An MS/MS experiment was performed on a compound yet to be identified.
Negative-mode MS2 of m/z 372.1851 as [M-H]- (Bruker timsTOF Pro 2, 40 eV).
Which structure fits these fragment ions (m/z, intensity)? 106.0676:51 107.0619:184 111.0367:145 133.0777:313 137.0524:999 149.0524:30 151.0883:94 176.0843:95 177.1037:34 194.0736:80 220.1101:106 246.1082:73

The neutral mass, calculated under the [M-H]- assumption, is 372.1851 + 1.0073 = 373.1924 Da.
Mass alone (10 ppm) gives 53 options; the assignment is C19H24FN5O2, error +2.6 ppm, RDBE 10.
Fragment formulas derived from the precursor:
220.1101 C11H14N3O2-, loss of C8H9FN2
194.0736 C9H9FN3O-, loss of C10H14N2O
177.1037 C10H13N2O-, loss of C9H10FN3O
137.0524 C7H6FN2-, loss of C12H17N3O2
111.0367 C5H4FN2-, loss of C14H19N3O2
107.0619 C6H7N2-, loss of C13H16FN3O2
Candidate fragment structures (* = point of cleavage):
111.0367 *N(*)c1cncc(F)c1
Formula C19H24FN5O2 - structure CC1Cc2c(C(=O)N3CCCN(c4cncc(F)c4)CC3)n[nH]c2C(C)O1.
